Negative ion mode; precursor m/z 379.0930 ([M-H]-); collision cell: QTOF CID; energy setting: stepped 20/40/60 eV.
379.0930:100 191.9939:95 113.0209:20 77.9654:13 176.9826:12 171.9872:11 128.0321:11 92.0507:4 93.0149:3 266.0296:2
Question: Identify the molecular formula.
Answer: C18H18F2N2O3S
Question: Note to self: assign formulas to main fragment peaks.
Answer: 191.9939 C6H4F2NO2S-, 113.0209 C6H3F2-, 77.9654 NO2S-
Question: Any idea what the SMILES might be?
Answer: O=C(Nc1ccccc1)C1CCN(S(=O)(=O)c2cccc(F)c2F)CC1
